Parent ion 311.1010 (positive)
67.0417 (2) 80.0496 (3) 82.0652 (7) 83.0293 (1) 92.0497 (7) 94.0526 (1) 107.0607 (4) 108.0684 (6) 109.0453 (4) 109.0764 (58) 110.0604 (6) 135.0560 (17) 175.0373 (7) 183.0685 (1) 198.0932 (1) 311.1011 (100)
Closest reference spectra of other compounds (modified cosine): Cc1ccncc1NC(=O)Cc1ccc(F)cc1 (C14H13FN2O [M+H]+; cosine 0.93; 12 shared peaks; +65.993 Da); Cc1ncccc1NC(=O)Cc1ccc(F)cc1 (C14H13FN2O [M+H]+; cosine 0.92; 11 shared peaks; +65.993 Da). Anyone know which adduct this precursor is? [M+H]+. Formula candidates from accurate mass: C15H13F3N2O2 (+2.6 ppm), C20H16ClF (+4.1 ppm), C10H19F4O4P (-6.4 ppm); 59 CHNOPSFCl formulas within 10 ppm. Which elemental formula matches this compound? C15H13F3N2O2. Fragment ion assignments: 175.0373 C8H6F3O+, 109.0764 C6H9N2+, 108.0684 C6H8N2+, 107.0607 C6H7N2+, 92.0497 C6H6N+, 80.0496 C5H6N+. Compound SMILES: c1ccc(CC(=O)Nc2cnccc2C)cc1OC(F)(F)F. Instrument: Bruker timsTOF Pro 2. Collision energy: 20/40/60 eV combined. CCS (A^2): 167.1.
